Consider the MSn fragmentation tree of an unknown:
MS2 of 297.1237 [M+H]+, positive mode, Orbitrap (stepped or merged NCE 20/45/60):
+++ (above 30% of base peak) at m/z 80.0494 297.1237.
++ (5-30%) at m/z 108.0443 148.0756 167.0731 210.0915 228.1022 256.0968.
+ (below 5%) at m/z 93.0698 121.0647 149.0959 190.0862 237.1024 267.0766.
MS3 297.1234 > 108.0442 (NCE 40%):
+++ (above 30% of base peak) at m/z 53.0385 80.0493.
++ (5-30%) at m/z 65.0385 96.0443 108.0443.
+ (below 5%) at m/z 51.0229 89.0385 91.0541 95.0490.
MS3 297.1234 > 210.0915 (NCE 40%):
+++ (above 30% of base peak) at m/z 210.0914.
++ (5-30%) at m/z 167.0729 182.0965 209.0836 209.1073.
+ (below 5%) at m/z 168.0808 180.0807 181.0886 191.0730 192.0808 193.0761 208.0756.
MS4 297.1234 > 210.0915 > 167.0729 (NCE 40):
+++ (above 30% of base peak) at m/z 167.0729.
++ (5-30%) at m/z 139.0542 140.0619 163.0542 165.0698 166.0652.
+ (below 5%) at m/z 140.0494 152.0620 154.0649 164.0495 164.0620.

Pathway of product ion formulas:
C17H17N2O3+ -(C11H11NO2)-> C6H6NO+
- Suggest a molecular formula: C17H16N2O3
- Tentative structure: Cc1noc(C)c1-c1cc(O)cc(C(O)c2cccnc2)c1
- Compound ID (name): OXFBD04
